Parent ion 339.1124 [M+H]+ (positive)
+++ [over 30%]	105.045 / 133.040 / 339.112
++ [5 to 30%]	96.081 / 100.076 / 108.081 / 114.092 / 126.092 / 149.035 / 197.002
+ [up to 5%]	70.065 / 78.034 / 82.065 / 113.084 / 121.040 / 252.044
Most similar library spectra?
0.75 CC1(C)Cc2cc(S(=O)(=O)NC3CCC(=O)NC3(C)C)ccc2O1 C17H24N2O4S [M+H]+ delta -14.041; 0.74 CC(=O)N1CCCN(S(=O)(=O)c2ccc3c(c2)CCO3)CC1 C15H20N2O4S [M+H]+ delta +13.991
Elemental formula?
C14H18N4O4S
Determine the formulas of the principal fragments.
197.002 C7H5N2O3S+, 133.040 C7H5N2O+, 105.045 C6H5N2+
Which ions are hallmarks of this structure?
70.065 = pyrrolinium (proline/pyrrolidine immonium)
Report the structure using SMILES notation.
O=c1[nH]c2ccc(S(=O)(=O)N3CC(N4CCC(O)C4)C3)cc2[nH]1
Instrument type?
Bruker timsTOF Pro 2
Which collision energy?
stepped 20/40/60 eV
Collision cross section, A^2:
181.0
